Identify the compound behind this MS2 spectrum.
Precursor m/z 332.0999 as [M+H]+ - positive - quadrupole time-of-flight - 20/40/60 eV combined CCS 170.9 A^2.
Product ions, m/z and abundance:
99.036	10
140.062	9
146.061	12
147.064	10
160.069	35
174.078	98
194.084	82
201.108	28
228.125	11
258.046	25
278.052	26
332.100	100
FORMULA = C12H15F2N5O2S
SMILES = Cn1cc(NS(=O)(=O)c2cnn(C3CCC3)c2)c(C(F)F)n1
